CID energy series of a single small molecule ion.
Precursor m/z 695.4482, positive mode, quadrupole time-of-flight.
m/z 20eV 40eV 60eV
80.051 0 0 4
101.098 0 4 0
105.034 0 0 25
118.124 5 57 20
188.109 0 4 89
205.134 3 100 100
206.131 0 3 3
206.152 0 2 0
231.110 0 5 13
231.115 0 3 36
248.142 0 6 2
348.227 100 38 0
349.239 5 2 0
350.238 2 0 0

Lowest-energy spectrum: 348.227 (C19H30N3O3+) on top. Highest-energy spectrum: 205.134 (C12H17N2O+) on top.
- Precursor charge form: [2M+H]+
- Fragment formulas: 348.227 C19H30N3O3+; 205.134 C12H17N2O+; 188.109 C12H14NO+; 118.124 C6H16NO+; 105.034 C7H5O+
- Which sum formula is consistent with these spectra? C19H29N3O3
- Identify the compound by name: 1-(1-benzoylpiperidin-4-yl)-3-(1-hydroxy-2,3-dimethylbutan-2-yl)urea
- Structure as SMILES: CC(C)C(C)(CO)NC(=O)NC1CCN(C(=O)c2ccccc2)CC1
